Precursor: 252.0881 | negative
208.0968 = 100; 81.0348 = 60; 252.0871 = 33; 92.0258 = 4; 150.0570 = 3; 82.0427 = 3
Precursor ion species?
[M-H]-
Formula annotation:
C12H15NO5
Deduced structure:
Cc1ccoc1C(=O)N1CCOCC1CC(=O)O
Library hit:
2-[4-(3-methylfuran-2-carbonyl)morpholin-3-yl]acetic acid
Which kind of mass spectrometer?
Bruker timsTOF Pro 2
Energy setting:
20 eV
CCS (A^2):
160.2
